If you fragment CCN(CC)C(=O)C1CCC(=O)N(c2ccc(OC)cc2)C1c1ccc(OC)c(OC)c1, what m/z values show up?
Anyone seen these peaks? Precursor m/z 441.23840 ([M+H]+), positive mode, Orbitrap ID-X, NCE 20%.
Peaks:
74.09594 3 (C4H12N+)
100.07518 2 (C5H10NO+)
203.07011 19 (C12H11O3+)
245.08060 100 (C14H13O4+)
272.12811 14 (C16H18NO3+)
294.16025 4
318.16992 23 (C18H24NO4+)
368.14905 17 (C21H22NO5+)
441.23779 6 (C25H33N2O5+)
